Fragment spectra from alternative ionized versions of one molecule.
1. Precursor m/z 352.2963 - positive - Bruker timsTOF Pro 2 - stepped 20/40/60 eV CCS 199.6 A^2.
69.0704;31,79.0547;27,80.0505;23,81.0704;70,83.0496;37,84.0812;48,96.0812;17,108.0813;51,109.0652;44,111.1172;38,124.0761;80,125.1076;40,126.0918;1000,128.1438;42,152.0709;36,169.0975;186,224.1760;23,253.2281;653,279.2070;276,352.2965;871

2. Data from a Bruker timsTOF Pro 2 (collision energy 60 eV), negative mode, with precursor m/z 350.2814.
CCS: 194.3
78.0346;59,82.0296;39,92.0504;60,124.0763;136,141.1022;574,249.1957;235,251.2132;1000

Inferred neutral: 351.2890 from 352.2963 as [M+H]+, 351.2887 from 350.2814 as [M-H]-
{"formula": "C20H37N3O2", "fragments": "from the [M-H]- precursor, 251.2132 C15H27N2O-; 249.1957 C15H25N2O-; 141.1022 C7H13N2O-; 124.0763 C7H10NO-; 92.0504 C6H6N-", "smiles": "CC(C)CNC(=O)N1CCCC(CC(=O)NC2CCCCCCC2)C1", "name": "3-[(cyclooctylcarbamoyl)methyl]-N-(2-methylpropyl)piperidine-1-carboxamide"}
